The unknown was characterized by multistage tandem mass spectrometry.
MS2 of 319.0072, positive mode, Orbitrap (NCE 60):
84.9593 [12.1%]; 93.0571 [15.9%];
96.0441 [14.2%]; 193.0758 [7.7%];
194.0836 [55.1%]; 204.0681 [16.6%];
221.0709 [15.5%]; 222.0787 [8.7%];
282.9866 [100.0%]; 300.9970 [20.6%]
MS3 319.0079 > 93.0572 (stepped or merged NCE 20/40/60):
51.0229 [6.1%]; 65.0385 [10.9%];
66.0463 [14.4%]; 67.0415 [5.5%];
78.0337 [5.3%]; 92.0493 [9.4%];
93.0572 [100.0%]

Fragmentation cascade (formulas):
C14H12BrN2O2+ -(C8H5BrNO2)-> C6H7N+
Adduct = [M+H]+
Formula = C14H11BrN2O2
Class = Indoles and derivatives / Indolines
Smiles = O=C1Nc2ccc(Br)cc2C1(O)Cc1ccccn1
